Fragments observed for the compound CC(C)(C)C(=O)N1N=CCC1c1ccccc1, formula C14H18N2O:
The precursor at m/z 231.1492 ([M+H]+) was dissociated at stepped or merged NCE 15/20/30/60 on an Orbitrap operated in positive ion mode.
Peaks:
DOMINANT (over 30%)	57.0697 [C4H9+] / 115.0539 [C9H7+] / 231.1496 [C14H19N2O+]
INTERMEDIATE (5 to 30%)	103.0540 [C8H7+] / 130.0649 [C9H8N+]
MINOR (up to 5%)	41.0385 [C3H5+] / 69.0444 [C3H5N2+] / 95.0489 [C6H7O+] / 127.0863 [C6H11N2O+] / 147.0914 [C9H11N2+]
